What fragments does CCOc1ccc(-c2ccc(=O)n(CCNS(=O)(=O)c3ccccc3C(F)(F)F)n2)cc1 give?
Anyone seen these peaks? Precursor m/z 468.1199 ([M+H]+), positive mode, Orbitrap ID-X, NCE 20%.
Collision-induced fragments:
Ion m/z	Height	Ion
468.1203	0.89	C21H21F3N3O4S+
257.1161	0.14
256.1083	0.03	C14H14N3O2+
243.1130	1.00	C14H15N2O2+
230.1052	0.02	C13H14N2O2+
229.0976	0.07
217.0978	0.04
148.0757	0.02
52.0116	0.02	CH2F2+
